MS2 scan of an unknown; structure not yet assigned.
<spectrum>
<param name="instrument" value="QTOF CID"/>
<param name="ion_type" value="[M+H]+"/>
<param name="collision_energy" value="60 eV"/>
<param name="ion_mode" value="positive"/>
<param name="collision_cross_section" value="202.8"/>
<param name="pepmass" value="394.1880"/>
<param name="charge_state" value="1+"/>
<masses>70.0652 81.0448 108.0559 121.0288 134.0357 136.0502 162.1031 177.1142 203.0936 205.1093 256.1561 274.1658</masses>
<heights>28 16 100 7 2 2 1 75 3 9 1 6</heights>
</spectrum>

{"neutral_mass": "393.1801", "precursor_ion": "C21H24N5O3+", "fragments": "274.1658 C14H20N5O+, 205.1093 C10H13N4O+, 203.0936 C10H11N4O+, 177.1142 C9H13N4+, 121.0288 C7H5O2+, 81.0448 C4H5N2+, 70.0652 C4H8N+", "diagnostic_ions": "70.0652 = pyrrolinium (proline/pyrrolidine immonium)", "formula": "C21H23N5O3", "rdbe": "13", "smiles": "CC(C)c1nnc2ccc(NC(=O)C3CCCN3C(=O)c3ccccc3O)cn12"}
